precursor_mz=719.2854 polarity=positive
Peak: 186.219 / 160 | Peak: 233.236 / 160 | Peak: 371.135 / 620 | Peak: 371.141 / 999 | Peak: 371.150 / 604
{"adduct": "[2M+Na]+", "neutral_mass": "348.1474", "formula": "C21H20N2O3", "instrument": "Bruker timsTOF Pro 2", "collision_energy": "60 eV", "ccs": "243.9"}
